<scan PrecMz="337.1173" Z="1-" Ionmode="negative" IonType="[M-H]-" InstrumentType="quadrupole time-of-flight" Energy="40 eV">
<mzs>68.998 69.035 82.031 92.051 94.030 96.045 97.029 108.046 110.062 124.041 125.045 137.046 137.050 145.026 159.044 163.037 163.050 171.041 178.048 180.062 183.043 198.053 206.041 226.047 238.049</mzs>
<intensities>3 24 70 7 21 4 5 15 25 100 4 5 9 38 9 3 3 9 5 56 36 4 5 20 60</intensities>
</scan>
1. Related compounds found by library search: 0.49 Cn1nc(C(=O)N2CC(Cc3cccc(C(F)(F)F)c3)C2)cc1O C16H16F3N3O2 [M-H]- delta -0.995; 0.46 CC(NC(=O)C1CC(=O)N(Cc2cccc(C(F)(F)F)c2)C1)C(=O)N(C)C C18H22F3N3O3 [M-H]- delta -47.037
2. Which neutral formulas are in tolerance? C17H17F3N2O2 (+1.1 ppm), C7H15F5N8O2 (+2.3 ppm), C7H18F4N8OS (-4.3 ppm), C11H19F5N2O4 (-5.7 ppm); 71 CHNOPSFCl formulas within 10 ppm
3. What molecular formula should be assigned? C17H17F3N2O2
4. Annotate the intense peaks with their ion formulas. 183.043 C10H6F3-, 180.062 C10H8F2N-, 145.026 C7H4F3-, 124.041 C6H6NO2-, 69.035 C4H5O-
5. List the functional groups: amide, benzene ring, trifluoromethyl
6. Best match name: 2-(3,5-dimethyl-1,2-oxazol-4-yl)-N-[(1R,2S)-2-[4-(trifluoromethyl)phenyl]cyclopropyl]acetamide
7. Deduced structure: Cc1noc(C)c1CC(=O)NC1CC1c1ccc(C(F)(F)F)cc1
